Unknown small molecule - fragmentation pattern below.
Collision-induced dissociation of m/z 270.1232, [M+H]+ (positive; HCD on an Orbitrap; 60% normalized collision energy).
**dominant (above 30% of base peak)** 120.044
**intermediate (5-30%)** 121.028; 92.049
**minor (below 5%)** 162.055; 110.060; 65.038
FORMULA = C15H15N3O2
NAME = Tacedinaline
SMILES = c1cc(C(=O)Nc2ccccc2N)ccc1NC(C)=O
